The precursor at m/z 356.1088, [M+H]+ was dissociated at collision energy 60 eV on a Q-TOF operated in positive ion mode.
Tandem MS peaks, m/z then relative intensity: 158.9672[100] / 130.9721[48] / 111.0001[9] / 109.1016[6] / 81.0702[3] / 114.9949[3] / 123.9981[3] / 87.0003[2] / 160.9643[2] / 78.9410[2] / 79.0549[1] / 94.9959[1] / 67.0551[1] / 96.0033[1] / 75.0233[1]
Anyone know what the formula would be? C17H22ClNO3S. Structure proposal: O=C(CCS(=O)(=O)c1ccc(Cl)cc1)NCCC1=CCCCC1.
